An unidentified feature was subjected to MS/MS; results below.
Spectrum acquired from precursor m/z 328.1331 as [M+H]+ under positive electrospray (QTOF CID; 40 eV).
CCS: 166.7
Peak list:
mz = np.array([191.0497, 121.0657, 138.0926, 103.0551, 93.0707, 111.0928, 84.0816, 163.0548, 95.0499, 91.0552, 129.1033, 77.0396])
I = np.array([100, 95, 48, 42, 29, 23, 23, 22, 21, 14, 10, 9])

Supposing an [M+H]+ ion, M works out to 328.1331 - 1.0073 = 327.1258 Da.
Of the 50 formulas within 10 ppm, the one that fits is C14H21N3O4S (+1.7 ppm, RDBE 6).
The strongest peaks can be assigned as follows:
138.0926 C8H12NO+, loss of C6H10N2O3S
121.0657 C8H9O+, loss of C6H13N3O3S
111.0928 C6H11N2+, loss of C8H11NO4S
103.0551 C8H7+, loss of C6H15N3O4S
93.0707 C7H9+, loss of C7H13N3O4S
The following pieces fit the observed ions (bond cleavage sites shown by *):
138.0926 *N1CCCC1c1ccco1
121.0657 *CCCC(*)c1ccco1
In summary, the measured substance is O=C1NCCCCC1NS(=O)(=O)N1CCCC1c1ccco1, of composition C14H21N3O4S.
